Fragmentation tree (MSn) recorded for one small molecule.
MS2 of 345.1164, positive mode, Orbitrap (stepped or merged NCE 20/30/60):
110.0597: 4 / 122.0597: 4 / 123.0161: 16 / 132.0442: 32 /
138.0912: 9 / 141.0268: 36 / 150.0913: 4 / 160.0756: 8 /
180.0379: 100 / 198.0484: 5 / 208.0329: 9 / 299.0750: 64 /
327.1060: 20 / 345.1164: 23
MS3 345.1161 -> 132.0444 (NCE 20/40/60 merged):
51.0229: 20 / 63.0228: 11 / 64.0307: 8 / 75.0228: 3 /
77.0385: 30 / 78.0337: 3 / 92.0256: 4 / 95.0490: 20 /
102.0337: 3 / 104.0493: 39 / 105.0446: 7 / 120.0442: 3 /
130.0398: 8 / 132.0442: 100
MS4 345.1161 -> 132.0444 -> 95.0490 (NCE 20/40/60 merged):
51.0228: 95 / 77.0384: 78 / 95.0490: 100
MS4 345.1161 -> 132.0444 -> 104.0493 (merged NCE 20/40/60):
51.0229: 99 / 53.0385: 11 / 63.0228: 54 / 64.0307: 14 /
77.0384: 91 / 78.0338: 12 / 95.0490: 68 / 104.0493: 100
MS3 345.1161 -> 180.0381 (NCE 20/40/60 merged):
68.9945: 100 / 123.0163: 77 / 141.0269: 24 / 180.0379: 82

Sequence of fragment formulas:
C14H16F3N4O3+ -(C6H10F3N3O2)-> C8H6NO+ -(CO)-> C7H6N+
C14H16F3N4O3+ -(C9H11NO2)-> C5H5F3N3O+
{"adduct": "[M+H]+", "formula": "C14H15F3N4O3", "smiles": "CCOc1ccccc1NC(=O)Cn1nc(C(F)(F)F)n(C)c1=O"}
